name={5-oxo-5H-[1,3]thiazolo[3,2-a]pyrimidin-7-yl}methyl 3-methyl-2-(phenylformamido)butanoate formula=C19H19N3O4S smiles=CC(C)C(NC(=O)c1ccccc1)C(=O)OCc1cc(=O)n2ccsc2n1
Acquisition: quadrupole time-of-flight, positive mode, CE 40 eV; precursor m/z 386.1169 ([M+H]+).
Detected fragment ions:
# +++ (30-100%)
105.0338
# ++ (5-30%)
77.0389,176.1074
# + (0-5%)
183.0229
Collision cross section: 188.2
